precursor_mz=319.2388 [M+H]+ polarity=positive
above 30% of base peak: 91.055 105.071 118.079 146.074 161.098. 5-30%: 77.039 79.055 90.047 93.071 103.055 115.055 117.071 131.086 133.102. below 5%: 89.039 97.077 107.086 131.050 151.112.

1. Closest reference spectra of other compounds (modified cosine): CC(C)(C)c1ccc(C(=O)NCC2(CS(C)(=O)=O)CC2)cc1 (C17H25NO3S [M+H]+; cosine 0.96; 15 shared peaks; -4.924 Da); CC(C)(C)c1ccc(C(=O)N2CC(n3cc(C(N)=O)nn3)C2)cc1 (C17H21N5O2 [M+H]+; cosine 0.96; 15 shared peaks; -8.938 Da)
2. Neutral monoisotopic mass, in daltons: 318.2307
3. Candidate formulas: C12H30N8S (+0.3 ppm), C19H30N2O2 (+2.5 ppm), C18H35ClO2 (-3.3 ppm), C16H34N2O2S (-8.1 ppm); 9 CHNOPSFCl formulas within 10 ppm
4. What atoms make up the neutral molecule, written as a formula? C19H30N2O2
5. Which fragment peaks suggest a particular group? 77.039 = phenyl
6. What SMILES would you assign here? C1CN(CC(C)O)CC(C)N1C(=O)c1ccc(C(C)(C)C)cc1
7. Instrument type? Bruker timsTOF Pro 2
8. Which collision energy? 60 eV
9. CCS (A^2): 189.9
